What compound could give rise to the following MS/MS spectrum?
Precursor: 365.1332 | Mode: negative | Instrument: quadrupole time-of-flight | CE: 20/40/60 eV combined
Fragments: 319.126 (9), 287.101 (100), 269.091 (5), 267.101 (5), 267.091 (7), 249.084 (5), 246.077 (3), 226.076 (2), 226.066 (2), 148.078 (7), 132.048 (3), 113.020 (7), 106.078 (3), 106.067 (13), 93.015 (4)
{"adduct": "[M+HCOO]-", "formula": "C17H18F2N2O2", "smiles": "COCC(NC(=O)c1[nH]ccc1C1CC1)c1ccc(F)c(F)c1", "name": "3-cyclopropyl-N-[1-(3,4-difluorophenyl)-2-methoxyethyl]-1H-pyrrole-2-carboxamide"}
